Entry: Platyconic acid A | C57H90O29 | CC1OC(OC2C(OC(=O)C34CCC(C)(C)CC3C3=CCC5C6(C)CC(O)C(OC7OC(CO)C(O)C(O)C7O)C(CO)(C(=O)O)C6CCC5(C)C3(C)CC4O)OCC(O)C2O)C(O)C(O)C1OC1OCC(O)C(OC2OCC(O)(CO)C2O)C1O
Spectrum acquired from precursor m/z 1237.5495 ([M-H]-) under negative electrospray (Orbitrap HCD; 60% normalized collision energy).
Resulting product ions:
[71.0135, 100] [73.0293, 42] [85.0291, 94]
[89.0240, 50] [101.0239, 48] [113.0241, 89]
[115.0396, 53] [131.0350, 47] [143.0347, 44]
